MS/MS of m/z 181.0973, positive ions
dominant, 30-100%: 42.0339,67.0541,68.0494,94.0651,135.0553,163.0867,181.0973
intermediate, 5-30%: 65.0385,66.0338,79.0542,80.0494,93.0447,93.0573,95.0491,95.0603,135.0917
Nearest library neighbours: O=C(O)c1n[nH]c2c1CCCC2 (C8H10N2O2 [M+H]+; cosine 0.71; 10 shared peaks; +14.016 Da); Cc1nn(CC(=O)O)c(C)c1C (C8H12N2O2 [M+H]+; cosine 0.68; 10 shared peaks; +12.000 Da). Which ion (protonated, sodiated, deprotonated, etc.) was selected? [M+H]+. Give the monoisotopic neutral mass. 180.0899. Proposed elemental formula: C9H12N2O2. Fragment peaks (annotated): 163.0867 C9H11N2O+, 135.0553 C7H7N2O+, 93.0447 C5H5N2+. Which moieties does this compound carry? carboxylic acid; pyrazole. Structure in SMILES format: Cn1nc(C(=O)O)c2c1CCCC2. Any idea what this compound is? 1-METHYL-4,5,6,7-TETRAHYDRO-1H-INDAZOLE-3-CARBOXYLIC ACID. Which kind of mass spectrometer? Orbitrap ID-X. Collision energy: 60% (normalized).
